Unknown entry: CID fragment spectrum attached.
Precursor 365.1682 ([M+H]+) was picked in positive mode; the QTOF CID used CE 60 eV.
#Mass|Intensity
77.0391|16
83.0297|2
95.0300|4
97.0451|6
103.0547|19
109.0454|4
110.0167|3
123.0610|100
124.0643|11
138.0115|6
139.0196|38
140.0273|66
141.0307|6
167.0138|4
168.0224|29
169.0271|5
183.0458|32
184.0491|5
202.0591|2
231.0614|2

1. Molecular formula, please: C19H22F2N2O3
2. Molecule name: N-({3-[(dimethylamino)methyl]-4-fluorophenyl}methyl)-6-fluoro-2,3-dimethoxybenzamide
3. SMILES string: COc1ccc(F)c(C(=O)NCc2ccc(F)c(CN(C)C)c2)c1OC
